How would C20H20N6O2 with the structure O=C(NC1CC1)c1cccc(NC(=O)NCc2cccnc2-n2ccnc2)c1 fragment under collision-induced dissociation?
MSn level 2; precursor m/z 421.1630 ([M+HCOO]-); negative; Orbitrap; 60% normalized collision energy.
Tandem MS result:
strong (>30%): 144.0562 [C8H6N3-] 175.0870 [C10H11N2O-]
medium (5-30%): 41.9981 [CNO-] 44.9977 67.0296 [C3H3N2-] 92.0501 [C6H6N-] 148.0760
weak (<5%): 50.0032 [C3N-] 82.0294 [C4H4NO-] 93.0453 120.0449 [C7H6NO-] 135.0559 [C7H7N2O-]
